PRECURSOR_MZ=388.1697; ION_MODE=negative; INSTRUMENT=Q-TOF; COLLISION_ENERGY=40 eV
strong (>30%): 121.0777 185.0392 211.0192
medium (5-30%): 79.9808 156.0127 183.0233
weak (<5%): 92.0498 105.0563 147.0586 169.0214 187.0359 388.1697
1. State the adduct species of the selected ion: [M-H]-
2. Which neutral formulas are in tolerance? C10H25F2N9O3S (+0.2 ppm), C20H27N3O3S (-0.9 ppm), C18H21F2N7O (-1.5 ppm), C12H26ClF2N7O3 (+4.1 ppm), C16H33Cl2NO5 (+8.7 ppm); 90 CHNOPSFCl formulas within 10 ppm
3. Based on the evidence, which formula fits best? C20H27N3O3S
4. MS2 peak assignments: 185.0392 C7H9N2O2S-, 121.0777 C7H9N2-, 79.9808 H2NO2S-
5. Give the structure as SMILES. NS(=O)(=O)c1cccc(CNC(=O)NCC(Cc2ccccc2)C(C)C)c1
